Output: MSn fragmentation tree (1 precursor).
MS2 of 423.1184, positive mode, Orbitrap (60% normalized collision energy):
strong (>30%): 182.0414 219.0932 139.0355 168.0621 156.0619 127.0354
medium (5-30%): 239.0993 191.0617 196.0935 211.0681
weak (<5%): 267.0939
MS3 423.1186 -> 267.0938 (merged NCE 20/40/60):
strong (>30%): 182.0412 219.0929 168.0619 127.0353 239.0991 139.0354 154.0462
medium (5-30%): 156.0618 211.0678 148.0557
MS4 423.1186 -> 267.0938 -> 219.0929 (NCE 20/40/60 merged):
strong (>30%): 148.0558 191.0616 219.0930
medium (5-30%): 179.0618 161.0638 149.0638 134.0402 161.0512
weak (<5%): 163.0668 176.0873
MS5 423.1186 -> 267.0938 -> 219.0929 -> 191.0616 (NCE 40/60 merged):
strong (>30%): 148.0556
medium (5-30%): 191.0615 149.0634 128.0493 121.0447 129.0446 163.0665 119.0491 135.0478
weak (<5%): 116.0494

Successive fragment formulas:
C20H21F2N2O4S+ -(C7H8O2S)-> C13H13F2N2O2+ -(CHFO)-> C12H12FN2O+ -(C2H4)-> C10H8FN2O+
{"adduct": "[M+H]+", "formula": "C20H20F2N2O4S", "smiles": "c1cc(C)ccc1S(=O)(=O)CCCN1C(=O)NC(C)(c2ccc(F)cc2F)C1=O"}
